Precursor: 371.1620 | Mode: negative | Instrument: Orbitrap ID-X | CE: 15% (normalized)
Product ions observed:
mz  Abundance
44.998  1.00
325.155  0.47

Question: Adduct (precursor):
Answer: [M+HCOO]-
Question: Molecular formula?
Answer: C19H22N2O3
Question: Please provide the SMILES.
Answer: CC(NC(=O)c1ccc(OC2CCOCC2)nc1)c1ccccc1
